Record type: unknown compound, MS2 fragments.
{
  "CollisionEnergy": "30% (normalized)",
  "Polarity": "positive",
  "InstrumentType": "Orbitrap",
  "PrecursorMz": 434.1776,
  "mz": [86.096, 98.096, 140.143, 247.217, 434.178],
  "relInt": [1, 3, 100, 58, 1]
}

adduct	[M+H]+
neutral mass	433.1688
precursor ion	C23H30Cl2N3O+
fragments	247.217 C16H27N2+, 140.143 C9H18N+
formula	C23H29Cl2N3O
rdbe	10
groups	tertiary amine; urea; benzene ring; piperidine; aryl chloride
smiles	CCCCN1CCC(N(Cc2ccccc2)C(=O)Nc2ccc(Cl)c(Cl)c2)CC1
name	NAcM-OPT
